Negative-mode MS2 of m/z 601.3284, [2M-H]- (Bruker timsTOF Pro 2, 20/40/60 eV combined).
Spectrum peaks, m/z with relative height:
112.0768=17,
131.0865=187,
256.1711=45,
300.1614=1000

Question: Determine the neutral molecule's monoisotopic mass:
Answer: 301.1678
Question: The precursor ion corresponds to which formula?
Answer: C36H45N2O6-
Question: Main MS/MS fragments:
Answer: 300.1614 C18H22NO3-; 256.1711 C17H22NO-; 131.0865 C10H11-
Question: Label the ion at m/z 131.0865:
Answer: C10H11-
Question: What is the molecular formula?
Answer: C18H23NO3
Question: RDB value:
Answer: 8
Question: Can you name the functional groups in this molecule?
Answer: carboxylic acid, amide, benzene ring, piperidine
Question: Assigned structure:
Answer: O=C(O)C1CC(c2ccccc2)CN(C(=O)C2CCCC2)C1
